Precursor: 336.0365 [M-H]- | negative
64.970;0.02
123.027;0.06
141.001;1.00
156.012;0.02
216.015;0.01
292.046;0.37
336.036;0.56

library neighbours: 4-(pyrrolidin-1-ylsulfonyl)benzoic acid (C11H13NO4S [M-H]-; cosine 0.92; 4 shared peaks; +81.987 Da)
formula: C15H15NO4S2
rdbe: 9
smiles: O=C(O)c1ccc(S(=O)(=O)N2CCCC2c2ccsc2)cc1
instrument: Orbitrap ID-X
collision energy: NCE 20%
